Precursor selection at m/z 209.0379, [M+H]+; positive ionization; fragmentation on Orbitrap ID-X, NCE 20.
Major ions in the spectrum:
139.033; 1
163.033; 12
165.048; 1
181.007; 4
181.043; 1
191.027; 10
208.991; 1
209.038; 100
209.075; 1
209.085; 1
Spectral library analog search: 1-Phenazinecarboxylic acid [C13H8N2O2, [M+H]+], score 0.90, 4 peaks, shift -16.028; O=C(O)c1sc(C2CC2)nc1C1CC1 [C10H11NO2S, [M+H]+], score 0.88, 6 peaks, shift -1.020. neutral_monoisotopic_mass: 208.0306. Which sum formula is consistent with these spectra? C9H8N2O2S. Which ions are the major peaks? 191.027 C9H7N2OS+, 181.007 C7H5N2O2S+, 163.033 C8H7N2S+. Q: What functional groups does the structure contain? carboxylic acid; imidazole; thiazole. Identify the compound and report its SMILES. O=C(O)c1c(C2CC2)nc2sccn12. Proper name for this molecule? 6-cyclopropylimidazo[2,1-b][1,3]thiazole-5-carboxylic acid.
